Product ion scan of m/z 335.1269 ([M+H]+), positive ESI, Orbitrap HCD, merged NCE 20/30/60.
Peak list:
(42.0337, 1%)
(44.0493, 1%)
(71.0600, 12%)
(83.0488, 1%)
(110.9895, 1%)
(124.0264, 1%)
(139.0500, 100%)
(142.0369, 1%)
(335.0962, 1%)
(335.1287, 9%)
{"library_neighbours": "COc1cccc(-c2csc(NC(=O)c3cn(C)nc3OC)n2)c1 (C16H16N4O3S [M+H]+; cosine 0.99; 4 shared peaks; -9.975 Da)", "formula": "C16H19ClN4O2", "fragments": "139.0500 C6H7N2O2+, 71.0600 C3H7N2+", "smiles": "COc1nn(C)cc1C(=O)N1CCN(c2ccccc2Cl)CC1"}
